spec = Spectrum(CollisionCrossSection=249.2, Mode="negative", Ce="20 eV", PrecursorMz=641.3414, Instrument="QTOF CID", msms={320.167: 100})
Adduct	[2M-H]-
Formula	C18H24FNO3
